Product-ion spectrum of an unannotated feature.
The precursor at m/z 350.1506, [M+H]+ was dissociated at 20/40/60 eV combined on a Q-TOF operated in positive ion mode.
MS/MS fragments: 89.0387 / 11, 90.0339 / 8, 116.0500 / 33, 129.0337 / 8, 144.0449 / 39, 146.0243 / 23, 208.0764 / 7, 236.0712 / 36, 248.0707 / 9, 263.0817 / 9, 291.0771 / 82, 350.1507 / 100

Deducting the [M+H]+ adduct from the precursor gives 350.1506 - 1.0073 = 349.1433 Da.
Even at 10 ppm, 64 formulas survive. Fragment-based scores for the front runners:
C13H19N9OS 0.0 ppm, 91%
C20H19N3O3 +2.0 ppm, 100%
C10H17F2N9O3 +3.1 ppm, 73%
C15H20ClN7O +4.4 ppm, 97%
C14H20N7O2P +4.9 ppm, 100%
Fragment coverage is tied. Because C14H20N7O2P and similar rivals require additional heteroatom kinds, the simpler C20H19N3O3 is chosen (+2.0 ppm; RDBE 13).
Going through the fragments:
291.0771 C17H11N2O3+, loss of C3H9N
263.0817 C16H11N2O2+, loss of C4H9NO
236.0712 C15H10NO2+, loss of C5H10N2O
146.0243 C8H4NO2+, loss of C12H16N2O
144.0449 C9H6NO+, loss of C11H14N2O2
116.0500 C8H6N+, loss of C12H14N2O3
89.0387 C7H5+, loss of C13H15N3O3
Portions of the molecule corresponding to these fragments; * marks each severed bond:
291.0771 *C(=O)c1ccccc1NC(=O)c1ccc(-c2cnco2)cc1
263.0817 *c1ccccc1NC(=O)c1ccc(-c2cnco2)cc1
146.0243 *C(=O)Nc1ccccc1C(*)=O
144.0449 *c1ccc(-c2cnco2)cc1
Compound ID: 4-(1,3-oxazol-5-yl)-N-[2-(propylcarbamoyl)phenyl]benzamide; molecular formula C20H19N3O3; SMILES CCCNC(=O)c1ccccc1NC(=O)c1ccc(-c2cnco2)cc1
